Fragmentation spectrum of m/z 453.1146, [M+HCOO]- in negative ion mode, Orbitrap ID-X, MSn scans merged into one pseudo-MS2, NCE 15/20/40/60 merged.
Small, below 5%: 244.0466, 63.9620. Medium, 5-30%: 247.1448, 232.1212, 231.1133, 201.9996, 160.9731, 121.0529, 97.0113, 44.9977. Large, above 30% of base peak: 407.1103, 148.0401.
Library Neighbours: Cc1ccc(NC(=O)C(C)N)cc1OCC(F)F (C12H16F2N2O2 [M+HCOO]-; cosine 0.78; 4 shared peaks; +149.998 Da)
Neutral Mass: 408.1177
Candidate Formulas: C22H21ClN4S (-2.8 ppm), C19H24N2O4S2 (-3.3 ppm), C18H24Cl2F2N2O2 (-4.6 ppm); 101 CHNOPSFCl formulas within 5 ppm
Formula: C19H24N2O4S2
Neutral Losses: CH2O2 (formic acid from the adduct) to 407.1103
Groups: amide, methoxy, sulfonamide, benzene ring, piperidine, thiophene
Smiles: COc1ccc(NC(=O)C2CCCN(S(=O)(=O)c3ccc(C)s3)C2)cc1C
